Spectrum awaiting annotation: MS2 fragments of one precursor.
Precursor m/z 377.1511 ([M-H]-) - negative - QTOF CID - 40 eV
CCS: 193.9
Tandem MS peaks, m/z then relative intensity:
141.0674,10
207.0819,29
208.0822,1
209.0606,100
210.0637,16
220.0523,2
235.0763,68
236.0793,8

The [M-H]- assignment implies a neutral mass of 377.1511 + 1.0073 = 378.1584 Da.
Within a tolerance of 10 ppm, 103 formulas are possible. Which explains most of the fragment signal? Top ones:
C15H22N8O2S -0.7 ppm, 99%
C13H24FN6O4P +0.8 ppm, 99%
C22H22N2O4 +1.1 ppm, 99%
C12H20F2N8O4 +2.2 ppm, 99%
C16H23N6O3P +3.8 ppm, 99%
Candidate C22H22N2O4 preferred (+1.1 ppm, RDBE 13); candidates such as C15H22N8O2S achieve the same coverage only with more heteroatom kinds.
Top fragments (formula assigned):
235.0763 C16H11O2-, loss of C6H10N2O2
207.0819 C15H11O-, loss of C7H10N2O3
141.0674 C6H9N2O2-, loss of C16H12O2
Which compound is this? 2,2-dimethyl-3-[(3-methyl-4-oxo-2-phenyl-4H-chromen-8-yl)formamido]propanamide, C22H22N2O4, SMILES O=c1c(C)c(-c2ccccc2)oc2c(C(=O)NCC(C)(C)C(N)=O)cccc12.
